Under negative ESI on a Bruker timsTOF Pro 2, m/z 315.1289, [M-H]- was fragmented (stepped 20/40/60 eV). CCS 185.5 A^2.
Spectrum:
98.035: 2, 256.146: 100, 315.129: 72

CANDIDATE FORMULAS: C16H20N4OS (+1.2 ppm), C13H27ClFO3P (-2.7 ppm), C9H25N4O4PS (+8.7 ppm); 42 CHNOPSFCl formulas within 10 ppm
FORMULA: C16H20N4OS
SMILES: CN(C(=O)Nc1nncs1)C1CCC(c2ccccc2)CC1
